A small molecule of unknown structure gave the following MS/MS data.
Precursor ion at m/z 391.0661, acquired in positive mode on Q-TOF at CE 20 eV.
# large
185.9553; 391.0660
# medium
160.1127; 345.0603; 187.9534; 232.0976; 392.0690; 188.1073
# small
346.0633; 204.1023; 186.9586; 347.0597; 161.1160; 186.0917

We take [M+H]+, so the intact neutral weighs 391.0661 - 1.0073 = 390.0588 Da.
Elemental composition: C18H19BrN2O3, +2.4 ppm, RDBE 10.
Breaking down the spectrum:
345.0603 C17H18BrN2O+, loss of formic acid (or H2O + CO) (CH2O2)
232.0976 C13H14NO3+, loss of C5H6BrN
188.1073 C12H14NO+, loss of C6H6BrNO2
185.9553 C6H5BrNO+, loss of C12H15NO2
160.1127 C11H14N+, loss of C7H6BrNO3
Fragment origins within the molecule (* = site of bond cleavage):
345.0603 *C1(c2ccccc2)CCN(C(=O)c2cc(Br)cn2C)CC1
232.0976 *C(=O)N1CCC(C(=O)O)(c2ccccc2)CC1
185.9553 *C(=O)c1cc(Br)cn1C
160.1127 *N1CCC(*)(c2ccccc2)CC1
What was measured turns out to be Cn1cc(Br)cc1C(=O)N1CCC(C(=O)O)(c2ccccc2)CC1, i.e. C18H19BrN2O3.
